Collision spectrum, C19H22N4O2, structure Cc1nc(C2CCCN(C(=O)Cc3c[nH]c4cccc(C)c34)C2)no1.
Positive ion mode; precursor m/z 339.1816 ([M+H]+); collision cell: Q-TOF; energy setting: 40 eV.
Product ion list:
above 30% of base peak:
144.0812 168.1134
5-30%:
126.1029 172.0765
below 5%:
109.0767 139.0872
Collision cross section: 179.3
